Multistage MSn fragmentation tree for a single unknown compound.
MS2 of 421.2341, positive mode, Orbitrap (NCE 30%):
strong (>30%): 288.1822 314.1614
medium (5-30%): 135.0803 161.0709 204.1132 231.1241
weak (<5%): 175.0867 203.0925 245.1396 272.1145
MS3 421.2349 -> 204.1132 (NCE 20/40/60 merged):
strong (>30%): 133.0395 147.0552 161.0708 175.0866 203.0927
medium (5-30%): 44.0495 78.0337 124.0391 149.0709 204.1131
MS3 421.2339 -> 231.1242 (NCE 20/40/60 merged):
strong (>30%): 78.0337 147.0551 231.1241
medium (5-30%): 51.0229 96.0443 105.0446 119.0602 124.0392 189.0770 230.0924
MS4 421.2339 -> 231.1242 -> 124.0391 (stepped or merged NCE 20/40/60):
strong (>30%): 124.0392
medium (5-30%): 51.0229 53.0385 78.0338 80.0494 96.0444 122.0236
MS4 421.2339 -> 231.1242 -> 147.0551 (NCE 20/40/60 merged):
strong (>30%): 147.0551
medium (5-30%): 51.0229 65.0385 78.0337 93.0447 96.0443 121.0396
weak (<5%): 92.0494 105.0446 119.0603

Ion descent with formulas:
C23H29N6O2+ -(C12H15N3O)-> C11H14N3O+
C23H29N6O2+ -(C11H14N2O)-> C12H15N4O+ -(C4H8N2)-> C8H7N2O+
What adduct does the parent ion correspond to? [M+H]+. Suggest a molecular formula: C23H28N6O2. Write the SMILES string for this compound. c1(N2CCCN(C(=O)NCc3ccccc3)CC2)ncccc1-c1nc(C(C)C)no1. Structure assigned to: N-BENZYL-4-{3-[3-(PROPAN-2-YL)-1,2,4-OXADIAZOL-5-YL]PYRIDIN-2-YL}-1,4-DIAZEPANE-1-CARBOXAMIDE.
